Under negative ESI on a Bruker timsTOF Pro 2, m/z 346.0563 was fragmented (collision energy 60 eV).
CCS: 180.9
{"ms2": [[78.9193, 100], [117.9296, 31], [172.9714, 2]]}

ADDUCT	[M-H]-
FORMULA	C16H18BrN3O
DIAGNOSTIC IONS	78.9193 = bromide
SMILES	CCc1n[nH]c(C(=O)NC2CCc3ccccc3C2)c1Br
